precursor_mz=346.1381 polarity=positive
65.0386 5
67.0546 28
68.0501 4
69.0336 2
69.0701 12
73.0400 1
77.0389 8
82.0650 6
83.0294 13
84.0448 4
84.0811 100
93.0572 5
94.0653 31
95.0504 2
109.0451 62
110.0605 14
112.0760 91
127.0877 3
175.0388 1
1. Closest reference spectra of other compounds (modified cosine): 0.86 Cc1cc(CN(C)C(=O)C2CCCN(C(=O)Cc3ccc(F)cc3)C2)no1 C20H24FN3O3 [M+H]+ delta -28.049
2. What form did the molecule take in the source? [M+H]+
3. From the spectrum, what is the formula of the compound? C15H18F3N3O3
4. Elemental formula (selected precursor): C15H19F3N3O3+
5. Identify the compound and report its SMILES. NC(=O)C1CCN(C(=O)NCc2ccccc2OC(F)(F)F)CC1
6. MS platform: Bruker timsTOF Pro 2
7. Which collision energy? 60 eV
8. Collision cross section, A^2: 170.5
